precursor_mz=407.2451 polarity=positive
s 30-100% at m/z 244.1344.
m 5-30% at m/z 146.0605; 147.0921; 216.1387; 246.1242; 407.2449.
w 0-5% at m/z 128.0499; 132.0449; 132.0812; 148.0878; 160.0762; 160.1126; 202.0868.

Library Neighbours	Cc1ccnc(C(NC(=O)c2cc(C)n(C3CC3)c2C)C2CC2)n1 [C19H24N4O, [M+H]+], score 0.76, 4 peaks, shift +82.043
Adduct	[M+H]+
Formula	C24H30N4O2
Precursor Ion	C24H31N4O2+
Smiles	CC1CCCN(C(=O)CCC(=O)N2CCN(c3ccccn3)CC2)c2ccccc21
Name	1-(5-methyl-2,3,4,5-tetrahydro-1H-1-benzazepin-1-yl)-4-[4-(pyridin-2-yl)piperazin-1-yl]butane-1,4-dione
Instrument	Bruker timsTOF Pro 2
Collision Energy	20/40/60 eV combined
Ccs	200.4
